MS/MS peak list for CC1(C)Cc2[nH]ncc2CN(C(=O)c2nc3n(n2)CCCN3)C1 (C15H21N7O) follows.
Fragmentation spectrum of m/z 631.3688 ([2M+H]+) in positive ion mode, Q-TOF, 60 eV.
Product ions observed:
strong (>30%): 149.1078 316.1888
medium (5-30%): 151.0628 298.1769
weak (<5%): 168.0893 222.1350
CCS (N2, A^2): 232.7
